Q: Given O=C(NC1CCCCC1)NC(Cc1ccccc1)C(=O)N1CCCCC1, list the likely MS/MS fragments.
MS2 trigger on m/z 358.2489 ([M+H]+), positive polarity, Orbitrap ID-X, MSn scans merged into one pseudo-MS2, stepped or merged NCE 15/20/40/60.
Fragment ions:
* 51.0229 | 25
* 69.0697 | 21
* 77.0385 | 181
* 86.0962 | 472
* 91.0541 | 84
* 93.0698 | 60
* 95.0490 | 90
* 103.0541 | 313
* 105.0446 | 29
* 112.0755 | 30
* 120.0806 | 999
* 233.1645 | 754
* 245.1645 | 22
* 257.0732 | 26
* 273.1593 | 175
